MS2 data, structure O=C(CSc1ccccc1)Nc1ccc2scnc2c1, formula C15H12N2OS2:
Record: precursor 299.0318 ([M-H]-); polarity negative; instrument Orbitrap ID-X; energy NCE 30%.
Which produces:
{"peakList": [[109.0111, 999, "C6H5S-"], [123.0265, 859, "C7H7S-"], [149.0057, 548, "C8H5OS-"], [149.0176, 205, "C7H5N2S-"], [174.9963, 564, "C8H3N2OS-"], [179.9937, 401], [299.0312, 396, "C15H11N2OS2-"]]}
